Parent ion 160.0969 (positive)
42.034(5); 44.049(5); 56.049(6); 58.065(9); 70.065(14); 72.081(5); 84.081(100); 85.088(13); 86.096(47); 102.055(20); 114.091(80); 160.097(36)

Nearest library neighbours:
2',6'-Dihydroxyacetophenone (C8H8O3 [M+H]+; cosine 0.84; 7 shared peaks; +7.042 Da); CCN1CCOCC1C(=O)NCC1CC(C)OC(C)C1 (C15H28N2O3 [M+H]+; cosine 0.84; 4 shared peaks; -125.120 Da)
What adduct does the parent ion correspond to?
[M+H]+
Neutral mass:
159.0895
Write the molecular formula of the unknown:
C7H13NO3
Structure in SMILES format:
CC1CN(C)CC(C(=O)O)O1
Which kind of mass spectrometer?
Orbitrap ID-X
CE:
NCE 30
